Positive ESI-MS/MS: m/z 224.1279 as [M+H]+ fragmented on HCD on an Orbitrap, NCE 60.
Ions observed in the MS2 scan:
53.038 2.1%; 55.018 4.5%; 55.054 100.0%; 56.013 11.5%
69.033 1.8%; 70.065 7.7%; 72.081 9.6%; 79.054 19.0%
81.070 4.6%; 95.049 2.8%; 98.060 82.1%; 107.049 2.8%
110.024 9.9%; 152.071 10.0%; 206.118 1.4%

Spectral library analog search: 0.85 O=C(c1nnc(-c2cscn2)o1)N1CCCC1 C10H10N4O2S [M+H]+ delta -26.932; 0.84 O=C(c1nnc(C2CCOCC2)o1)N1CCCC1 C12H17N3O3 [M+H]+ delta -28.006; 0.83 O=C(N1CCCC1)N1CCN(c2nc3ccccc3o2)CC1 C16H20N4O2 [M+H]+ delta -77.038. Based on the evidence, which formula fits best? C12H17NO3. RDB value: 5.
